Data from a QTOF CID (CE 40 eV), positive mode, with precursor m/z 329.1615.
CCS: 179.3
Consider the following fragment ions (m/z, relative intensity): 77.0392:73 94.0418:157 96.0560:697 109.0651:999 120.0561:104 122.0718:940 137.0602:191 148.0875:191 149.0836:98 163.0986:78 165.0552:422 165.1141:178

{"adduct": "[M+H]+", "formula": "C17H20N4O3", "smiles": "COc1cccc(C(C(=O)O)N2CCN(c3ncccn3)CC2)c1"}
